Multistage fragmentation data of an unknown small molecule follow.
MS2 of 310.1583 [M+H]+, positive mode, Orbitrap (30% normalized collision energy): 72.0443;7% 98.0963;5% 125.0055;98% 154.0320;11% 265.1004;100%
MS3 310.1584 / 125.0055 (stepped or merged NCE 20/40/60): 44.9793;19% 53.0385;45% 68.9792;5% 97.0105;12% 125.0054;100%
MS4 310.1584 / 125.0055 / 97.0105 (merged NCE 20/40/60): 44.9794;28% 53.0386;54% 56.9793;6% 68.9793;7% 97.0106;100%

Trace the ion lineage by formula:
C15H24N3O2S+, minus C9H19N3O gives C6H5OS+, minus CO gives C5H5S+
1. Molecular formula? C15H23N3O2S
2. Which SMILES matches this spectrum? Cc1csc(C(=O)NCC2CCN(C(=O)N(C)C)CC2)c1
